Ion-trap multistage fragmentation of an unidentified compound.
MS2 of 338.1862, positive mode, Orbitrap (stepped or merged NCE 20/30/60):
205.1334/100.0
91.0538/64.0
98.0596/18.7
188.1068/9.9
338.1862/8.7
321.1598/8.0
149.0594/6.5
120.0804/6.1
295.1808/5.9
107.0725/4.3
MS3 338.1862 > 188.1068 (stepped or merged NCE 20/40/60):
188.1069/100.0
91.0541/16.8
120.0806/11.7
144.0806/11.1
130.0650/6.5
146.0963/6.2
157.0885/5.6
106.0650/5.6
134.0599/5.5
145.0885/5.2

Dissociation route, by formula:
C20H24N3O2+ -(C8H10N2O)-> C12H14NO+
How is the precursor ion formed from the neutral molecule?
[M+H]+
Molecular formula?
C20H23N3O2
Structure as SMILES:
Cc1ccc(N2CC(CNC(=O)NCc3ccccc3)CC2=O)cc1
